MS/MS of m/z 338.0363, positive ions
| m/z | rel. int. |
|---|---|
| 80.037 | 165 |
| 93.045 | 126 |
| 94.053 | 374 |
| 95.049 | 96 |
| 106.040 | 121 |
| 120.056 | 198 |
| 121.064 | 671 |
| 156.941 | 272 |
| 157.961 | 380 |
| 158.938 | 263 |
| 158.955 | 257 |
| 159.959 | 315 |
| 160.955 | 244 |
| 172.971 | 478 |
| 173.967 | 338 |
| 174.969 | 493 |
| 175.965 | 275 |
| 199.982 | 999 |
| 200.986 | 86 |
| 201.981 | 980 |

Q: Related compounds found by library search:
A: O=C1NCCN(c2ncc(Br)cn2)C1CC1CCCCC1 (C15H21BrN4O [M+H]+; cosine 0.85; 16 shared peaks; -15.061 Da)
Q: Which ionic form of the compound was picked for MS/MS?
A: [M+H]+
Q: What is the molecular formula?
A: C11H12BrN7O
Q: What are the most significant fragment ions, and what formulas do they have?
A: 199.982 C6H7BrN3+; 173.967 C4H5BrN3+; 94.053 C5H6N2+
Q: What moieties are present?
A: lactam; pyrimidine; aryl bromide
Q: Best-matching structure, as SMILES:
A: CN(Cc1nnc2n1CCNC2=O)c1ncc(Br)cn1
Q: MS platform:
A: Bruker timsTOF Pro 2
Q: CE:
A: 60 eV
Q: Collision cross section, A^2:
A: 168.4
